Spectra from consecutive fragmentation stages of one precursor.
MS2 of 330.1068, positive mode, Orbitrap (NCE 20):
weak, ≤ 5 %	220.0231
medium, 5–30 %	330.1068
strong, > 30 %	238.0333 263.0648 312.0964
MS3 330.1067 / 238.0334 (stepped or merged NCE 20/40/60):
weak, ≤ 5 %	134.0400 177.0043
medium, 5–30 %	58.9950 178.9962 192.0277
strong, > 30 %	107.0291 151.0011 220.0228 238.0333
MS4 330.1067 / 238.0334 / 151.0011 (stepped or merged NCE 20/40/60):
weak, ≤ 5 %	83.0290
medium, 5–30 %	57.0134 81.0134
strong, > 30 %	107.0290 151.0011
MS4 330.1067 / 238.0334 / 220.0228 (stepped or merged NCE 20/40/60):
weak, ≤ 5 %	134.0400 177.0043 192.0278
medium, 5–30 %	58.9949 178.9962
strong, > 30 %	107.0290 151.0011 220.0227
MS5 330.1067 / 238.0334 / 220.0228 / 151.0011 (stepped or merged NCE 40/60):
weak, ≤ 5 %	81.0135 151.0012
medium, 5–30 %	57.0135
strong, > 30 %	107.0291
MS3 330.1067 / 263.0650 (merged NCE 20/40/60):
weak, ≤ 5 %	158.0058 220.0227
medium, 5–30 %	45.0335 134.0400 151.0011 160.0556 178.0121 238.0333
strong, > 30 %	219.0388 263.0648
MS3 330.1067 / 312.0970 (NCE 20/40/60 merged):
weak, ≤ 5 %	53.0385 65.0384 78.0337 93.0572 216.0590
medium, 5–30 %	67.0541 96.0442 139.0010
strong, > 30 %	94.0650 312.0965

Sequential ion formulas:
C17H17FN3OS+, minus C4H5N gives C13H12FN2OS+
C17H17FN3OS+, minus H2O gives C17H15FN3S+
adduct	[M+H]+
formula	C17H16FN3OS
name	5-(4-fluorophenyl)-2-methyl-N-[2-(1H-pyrrol-1-yl)ethyl]-1,3-thiazole-4-carboxamide
smiles	C(Cn1cccc1)NC(=O)c1nc(C)sc1-c1ccc(F)cc1
